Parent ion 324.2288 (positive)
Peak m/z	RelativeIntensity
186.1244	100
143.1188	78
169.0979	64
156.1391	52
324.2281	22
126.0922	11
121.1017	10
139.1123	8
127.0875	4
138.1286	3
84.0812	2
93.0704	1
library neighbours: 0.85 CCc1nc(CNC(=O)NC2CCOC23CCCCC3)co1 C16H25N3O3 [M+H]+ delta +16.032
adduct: [M+H]+
formula: C17H29N3O3
fragments: 186.1244 C8H16N3O2+, 169.0979 C8H13N2O2+, 156.1391 C9H18NO+, 143.1188 C7H15N2O+, 139.1123 C9H15O+, 127.0875 C6H11N2O+, 126.0922 C7H12NO+, 121.1017 C9H13+
smiles: CC(=O)N1CCC(NC(=O)NC2(CO)CC3CCC2CC3)CC1
name: 3-(1-acetylpiperidin-4-yl)-1-[2-(hydroxymethyl)bicyclo[2.2.2]octan-2-yl]urea
instrument: Bruker timsTOF Pro 2
collision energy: 20 eV
ccs: 176.4
